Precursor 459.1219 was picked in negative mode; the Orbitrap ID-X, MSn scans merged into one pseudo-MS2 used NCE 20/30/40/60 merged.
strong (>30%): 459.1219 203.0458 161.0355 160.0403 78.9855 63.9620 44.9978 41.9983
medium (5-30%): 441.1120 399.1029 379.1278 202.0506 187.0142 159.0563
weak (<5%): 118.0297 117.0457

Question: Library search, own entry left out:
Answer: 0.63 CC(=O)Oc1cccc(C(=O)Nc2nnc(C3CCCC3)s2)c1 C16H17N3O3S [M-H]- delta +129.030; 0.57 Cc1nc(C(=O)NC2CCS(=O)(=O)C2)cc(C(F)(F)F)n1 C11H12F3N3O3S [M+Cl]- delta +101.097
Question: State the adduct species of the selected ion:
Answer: [M-H]-
Question: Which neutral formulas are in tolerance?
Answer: C22H24N2O7S (-2.7 ppm), C28H22F2O2S (-3.7 ppm), C24H13FN10 (-3.7 ppm); 174 CHNOPSFCl formulas within 5 ppm
Question: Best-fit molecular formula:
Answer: C22H24N2O7S
Question: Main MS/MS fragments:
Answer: 203.0458 C10H7N2O3-, 161.0355 C8H5N2O2-, 160.0403 C9H6NO2-, 78.9855 CH3O2S-, 41.9983 CNO-
Question: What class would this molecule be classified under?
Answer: Isoindoles and derivatives / Isoindolines
Question: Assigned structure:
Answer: CCOc1cc(C(CS(C)(=O)=O)N2C(=O)c3cccc(NC(C)=O)c3C2=O)ccc1OC
Question: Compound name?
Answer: Apremilast
